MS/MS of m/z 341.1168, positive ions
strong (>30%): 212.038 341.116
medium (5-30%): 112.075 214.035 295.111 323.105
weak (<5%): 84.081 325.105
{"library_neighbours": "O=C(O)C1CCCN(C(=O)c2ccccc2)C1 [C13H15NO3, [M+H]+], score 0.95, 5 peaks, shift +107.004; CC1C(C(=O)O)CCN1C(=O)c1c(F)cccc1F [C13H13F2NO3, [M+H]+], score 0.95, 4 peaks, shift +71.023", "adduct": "[M+H]+", "formula": "C15H20N2O5S", "neutral_losses": "H2O (water) to 323.105; CH2O2 (formic acid (or H2O + CO)) to 295.111", "diagnostic_ions": "84.081 = tetrahydropyridinium (piperidine type)", "smiles": "Cc1ccc(C(=O)N2CCCC(C(=O)O)C2)cc1NS(C)(=O)=O", "instrument": "Bruker timsTOF Pro 2", "collision_energy": "20 eV", "ccs": "176.4"}
